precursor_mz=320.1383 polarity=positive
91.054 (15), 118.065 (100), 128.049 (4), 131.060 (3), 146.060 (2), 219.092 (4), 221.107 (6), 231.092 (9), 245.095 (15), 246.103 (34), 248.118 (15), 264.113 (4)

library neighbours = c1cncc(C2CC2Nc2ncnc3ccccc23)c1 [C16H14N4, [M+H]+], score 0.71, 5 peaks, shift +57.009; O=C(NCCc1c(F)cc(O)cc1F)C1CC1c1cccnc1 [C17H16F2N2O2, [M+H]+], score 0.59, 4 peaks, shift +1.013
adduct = [M+H]+
candidate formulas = C10H23ClFN3O5 (0.0 ppm), C19H17N3O2 (-3.3 ppm), C13H22ClF4NO (-5.0 ppm); 23 CHNOPSFCl formulas within 5 ppm
formula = C19H17N3O2
fragments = 264.113 C16H14N3O+, 248.118 C16H14N3+, 246.103 C16H12N3+, 231.092 C16H11N2+, 131.060 C8H7N2+, 118.065 C8H8N+, 91.054 C7H7+
smiles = CCOC(=O)c1nc(N2CCc3ccccc32)c2ccccc2n1
name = ethyl 4-(2,3-dihydro-1H-indol-1-yl)quinazoline-2-carboxylate
instrument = Orbitrap ID-X
collision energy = 60% (normalized)
